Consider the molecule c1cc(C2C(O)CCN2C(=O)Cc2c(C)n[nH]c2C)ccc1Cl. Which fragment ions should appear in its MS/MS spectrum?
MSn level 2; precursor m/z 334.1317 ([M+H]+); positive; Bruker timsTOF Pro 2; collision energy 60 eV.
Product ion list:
109.0764 : 100, 125.0155 : 12, 68.0502 : 9, 128.0621 : 6, 110.9999 : 5, 137.0714 : 3, 127.0544 : 3, 138.9948 : 3.
